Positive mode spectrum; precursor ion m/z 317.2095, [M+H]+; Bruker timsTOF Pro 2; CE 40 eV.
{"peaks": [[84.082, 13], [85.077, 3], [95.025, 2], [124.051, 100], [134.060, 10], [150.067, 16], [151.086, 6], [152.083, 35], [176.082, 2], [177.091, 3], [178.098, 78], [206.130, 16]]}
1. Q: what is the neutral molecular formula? C16H24N6O
2. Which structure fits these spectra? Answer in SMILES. CCOc1cc(N2CCC(n3cc(N(C)C)cn3)CC2)ncn1
